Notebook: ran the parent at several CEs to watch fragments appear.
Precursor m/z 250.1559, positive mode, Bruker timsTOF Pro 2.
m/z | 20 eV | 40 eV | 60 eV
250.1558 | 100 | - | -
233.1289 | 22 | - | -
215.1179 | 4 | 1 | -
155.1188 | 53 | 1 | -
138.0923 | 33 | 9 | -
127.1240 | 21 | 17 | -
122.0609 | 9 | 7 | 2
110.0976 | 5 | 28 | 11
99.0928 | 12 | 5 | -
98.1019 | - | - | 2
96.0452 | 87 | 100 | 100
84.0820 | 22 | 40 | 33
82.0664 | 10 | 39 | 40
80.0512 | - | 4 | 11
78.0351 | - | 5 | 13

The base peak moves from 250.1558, C13H20N3O2+, at the lowest energy to 96.0452, C5H6NO+, at the highest.
- PRECURSOR_TYPE: [M+H]+
- Fragment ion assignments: 233.1289 C13H17N2O2+, 155.1188 C8H15N2O+, 138.0923 C8H12NO+, 127.1240 C7H15N2+, 110.0976 C7H12N+, 99.0928 C5H11N2+, 96.0452 C5H6NO+, 84.0820 C5H10N+
- Formula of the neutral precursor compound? C13H19N3O2
- Top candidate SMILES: CC(Oc1cccnc1)C(=O)N1CCCC(N)C1
- Identify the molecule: 1-(3-aminopiperidin-1-yl)-2-(pyridin-3-yloxy)propan-1-one
